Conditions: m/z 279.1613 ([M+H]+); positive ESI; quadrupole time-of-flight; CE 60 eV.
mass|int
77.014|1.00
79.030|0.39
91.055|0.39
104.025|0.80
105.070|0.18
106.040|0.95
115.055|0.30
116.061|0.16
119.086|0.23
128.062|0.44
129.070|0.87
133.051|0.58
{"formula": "C17H18N4", "groups": "aniline nitrogen; nitrile; benzene ring; pyrrolidine", "smiles": "Cc1ccc(C2CCN(c3cnc(C#N)cn3)C2)c(C)c1"}
